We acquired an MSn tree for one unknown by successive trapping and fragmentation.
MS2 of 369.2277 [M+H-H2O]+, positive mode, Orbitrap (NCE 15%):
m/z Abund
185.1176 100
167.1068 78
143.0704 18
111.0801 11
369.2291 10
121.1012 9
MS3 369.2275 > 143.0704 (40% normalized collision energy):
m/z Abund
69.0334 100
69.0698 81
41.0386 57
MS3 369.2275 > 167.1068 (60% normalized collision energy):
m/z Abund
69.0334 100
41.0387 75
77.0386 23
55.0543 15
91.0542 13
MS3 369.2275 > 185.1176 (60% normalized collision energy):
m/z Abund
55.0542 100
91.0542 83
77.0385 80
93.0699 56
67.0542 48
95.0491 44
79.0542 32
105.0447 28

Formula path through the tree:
C20H33O6+ -(C13H22O3)-> C7H11O3+
C20H33O6+ -(C10H18O4)-> C10H15O2+
C20H33O6+ -(C10H16O3)-> C10H17O3+
{"formula": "C20H34O7", "class": "Carboxylic acids and derivatives / Dicarboxylic acids and derivatives", "smiles": "CC(O)CC1CCC(C(C)C(=O)OC(C)CC2CCC(C(C)C(=O)O)O2)O1"}
